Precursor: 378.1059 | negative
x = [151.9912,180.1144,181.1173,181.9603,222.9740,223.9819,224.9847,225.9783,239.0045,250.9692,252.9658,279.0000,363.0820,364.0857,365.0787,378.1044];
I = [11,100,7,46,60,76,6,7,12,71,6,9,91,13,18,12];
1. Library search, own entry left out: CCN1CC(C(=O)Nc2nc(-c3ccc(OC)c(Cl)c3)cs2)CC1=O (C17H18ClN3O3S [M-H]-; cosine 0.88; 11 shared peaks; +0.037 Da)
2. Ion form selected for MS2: [M-H]-
3. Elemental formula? C18H22ClN3O2S
4. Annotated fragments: 363.0820 C17H18ClN3O2S-; 250.9692 C10H4ClN2O2S-; 222.9740 C9H4ClN2OS-
5. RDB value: 9
6. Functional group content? amide, methoxy, secondary amine, benzene ring, piperidine, thiazole, aryl chloride
7. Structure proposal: COc1ccc(-c2csc(NC(=O)CCC3CCNCC3)n2)cc1Cl
8. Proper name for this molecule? N-[4-(3-chloro-4-methoxyphenyl)-1,3-thiazol-2-yl]-3-(piperidin-4-yl)propanamide
9. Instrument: Bruker timsTOF Pro 2
10. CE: 40 eV
11. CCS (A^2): 201.6
